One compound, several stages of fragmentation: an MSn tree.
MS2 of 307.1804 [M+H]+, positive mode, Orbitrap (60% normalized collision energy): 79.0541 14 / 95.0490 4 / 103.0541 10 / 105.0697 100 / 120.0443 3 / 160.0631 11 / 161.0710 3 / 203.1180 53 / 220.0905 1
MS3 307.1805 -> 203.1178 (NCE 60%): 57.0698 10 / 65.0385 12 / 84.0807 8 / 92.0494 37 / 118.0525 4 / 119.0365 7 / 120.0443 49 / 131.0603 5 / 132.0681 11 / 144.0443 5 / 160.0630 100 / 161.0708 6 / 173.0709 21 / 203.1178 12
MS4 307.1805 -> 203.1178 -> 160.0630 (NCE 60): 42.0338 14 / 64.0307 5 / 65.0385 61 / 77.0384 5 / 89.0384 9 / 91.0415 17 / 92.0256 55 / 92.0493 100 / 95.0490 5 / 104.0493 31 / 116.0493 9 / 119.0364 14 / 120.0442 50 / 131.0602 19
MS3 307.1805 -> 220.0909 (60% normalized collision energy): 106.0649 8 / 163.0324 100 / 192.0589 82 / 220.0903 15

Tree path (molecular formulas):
C20H23N2O+ -(C8H8)-> C12H15N2O+ -(C3H7)-> C9H8N2O+
Formula	C20H22N2O
Smiles	CCCCc1nc2ccccc2c(=O)n1CCc1ccccc1
Name	2-butyl-3-(2-phenylethyl)-4(3H)-quinazolinone
